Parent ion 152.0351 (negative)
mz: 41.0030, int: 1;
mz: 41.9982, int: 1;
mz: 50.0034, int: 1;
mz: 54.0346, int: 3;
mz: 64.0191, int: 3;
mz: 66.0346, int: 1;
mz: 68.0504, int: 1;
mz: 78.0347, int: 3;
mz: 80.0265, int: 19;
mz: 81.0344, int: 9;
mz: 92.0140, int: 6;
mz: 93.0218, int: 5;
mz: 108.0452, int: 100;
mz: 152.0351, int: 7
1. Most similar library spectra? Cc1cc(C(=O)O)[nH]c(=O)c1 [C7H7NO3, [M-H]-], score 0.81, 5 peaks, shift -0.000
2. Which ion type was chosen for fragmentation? [M-H]-
3. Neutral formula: C7H7NO3
4. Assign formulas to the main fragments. 108.0452 C6H6NO-, 93.0218 C5H3NO-, 92.0140 C5H2NO-, 78.0347 C5H4N-
5. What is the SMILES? c1(C(=O)O)cccc(=O)n1C
6. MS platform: Orbitrap ID-X, MSn scans merged into one pseudo-MS2
7. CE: merged NCE 15/20/40/60
